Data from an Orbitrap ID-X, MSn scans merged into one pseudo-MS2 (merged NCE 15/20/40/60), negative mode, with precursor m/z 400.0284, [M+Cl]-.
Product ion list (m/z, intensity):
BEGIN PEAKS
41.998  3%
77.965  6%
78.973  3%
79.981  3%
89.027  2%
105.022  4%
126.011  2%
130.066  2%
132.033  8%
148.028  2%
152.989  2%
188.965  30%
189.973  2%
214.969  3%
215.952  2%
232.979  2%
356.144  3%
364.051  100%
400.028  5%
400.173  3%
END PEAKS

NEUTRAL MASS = 365.0601
PRECURSOR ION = C16H16Cl2N3O3S-
FRAGMENTS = 364.051 C16H15ClN3O3S-; 77.965 NO2S-; 41.998 CNO-
NEUTRAL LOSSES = ClH (hydrogen chloride) to 364.051
DIAGNOSTIC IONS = 41.998 = cyanate
FORMULA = C16H16ClN3O3S
RDBE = 10
CLASS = Benzene and substituted derivatives / Benzenesulfonamides
GROUPS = amide, aniline nitrogen, sulfonamide, benzene ring, aryl chloride
SMILES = CC1Cc2ccccc2N1NC(=O)c1ccc(Cl)c(S(N)(=O)=O)c1
NAME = Indapamide
